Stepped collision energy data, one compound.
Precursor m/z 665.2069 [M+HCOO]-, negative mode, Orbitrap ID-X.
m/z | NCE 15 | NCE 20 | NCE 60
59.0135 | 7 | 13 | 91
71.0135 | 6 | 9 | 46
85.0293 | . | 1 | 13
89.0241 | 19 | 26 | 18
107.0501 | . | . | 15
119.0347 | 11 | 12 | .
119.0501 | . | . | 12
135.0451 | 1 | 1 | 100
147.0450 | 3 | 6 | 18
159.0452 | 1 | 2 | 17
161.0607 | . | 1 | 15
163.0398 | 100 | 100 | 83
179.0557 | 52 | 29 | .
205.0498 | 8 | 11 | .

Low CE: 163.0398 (C9H7O3-) most intense. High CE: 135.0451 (C8H7O2-) most intense.
Question: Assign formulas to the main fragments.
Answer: 205.0498 C11H9O4-, 179.0557 C6H11O6-, 163.0398 C9H7O3-, 161.0607 C10H9O2-, 159.0452 C10H7O2-, 147.0450 C9H7O2-, 135.0451 C8H7O2-, 119.0501 C8H7O-
Question: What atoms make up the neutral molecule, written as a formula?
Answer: C30H36O14
Question: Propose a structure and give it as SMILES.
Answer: CC1=CC(=O)C2(OC3OC(C)C(O)C(OC(=O)C=Cc4ccccc4)C3O)C=COC(OC3OC(CO)C(O)C(O)C3O)C12
